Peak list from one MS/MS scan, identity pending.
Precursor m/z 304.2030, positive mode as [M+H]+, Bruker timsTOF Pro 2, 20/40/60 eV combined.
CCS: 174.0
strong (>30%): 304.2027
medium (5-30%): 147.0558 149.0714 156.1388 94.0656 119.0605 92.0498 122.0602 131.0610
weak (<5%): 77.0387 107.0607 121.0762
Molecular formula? C17H25N3O2. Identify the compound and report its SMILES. CC(C)C1(CO)CCCN(C(=O)c2cncnc2C2CC2)C1.
